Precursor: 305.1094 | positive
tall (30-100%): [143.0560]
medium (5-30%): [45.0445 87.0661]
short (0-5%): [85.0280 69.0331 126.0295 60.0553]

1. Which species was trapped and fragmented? [M+H]+
2. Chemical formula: C10H16N4O7
3. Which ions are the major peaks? 143.0560 C4H7N4O2+
4. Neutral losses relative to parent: C6H10O5 (an anhydrohexose) to 143.0560
5. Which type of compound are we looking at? Organooxygen compounds
6. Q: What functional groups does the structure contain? alcohol; glycoside; pyrimidine
7. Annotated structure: Nc1nc(=O)c(OC2OC(CO)C(O)C(O)C2O)c(N)[nH]1
8. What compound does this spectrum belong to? Vicine
9. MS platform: Orbitrap ID-X
10. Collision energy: NCE 60
